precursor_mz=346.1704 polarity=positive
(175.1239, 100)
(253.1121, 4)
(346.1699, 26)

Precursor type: [M+H]+. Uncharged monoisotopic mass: 345.1623. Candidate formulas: C12H26F2N3O4P (+0.6 ppm), C18H29Cl2NO (+1.5 ppm), C9H25ClFN9S (+1.5 ppm), C17H23N5OS (+2.3 ppm), C11H26Cl2FN7 (+5.9 ppm); 45 CHNOPSFCl formulas within 10 ppm. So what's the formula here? C17H23N5OS. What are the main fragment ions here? 253.1121 C11H17N4OS+, 175.1239 C11H15N2+. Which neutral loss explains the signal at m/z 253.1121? C6H7N. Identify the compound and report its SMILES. CCCc1nnc(NC(=O)C2CCCCN2Cc2cccnc2)s1. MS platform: Bruker timsTOF Pro 2. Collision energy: 20 eV. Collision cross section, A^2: 187.1.
